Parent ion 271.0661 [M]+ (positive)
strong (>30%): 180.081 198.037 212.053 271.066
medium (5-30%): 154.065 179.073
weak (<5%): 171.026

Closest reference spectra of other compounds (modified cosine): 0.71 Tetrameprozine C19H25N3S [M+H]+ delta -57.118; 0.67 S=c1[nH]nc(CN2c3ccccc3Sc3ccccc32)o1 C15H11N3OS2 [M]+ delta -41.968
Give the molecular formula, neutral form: C15H13NO2S
Parent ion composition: C15H13NO2S+
SMILES: O=C(O)CCN1c2ccccc2Sc2ccccc21
Instrument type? Orbitrap ID-X
Energy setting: stepped or merged NCE 20/30/60
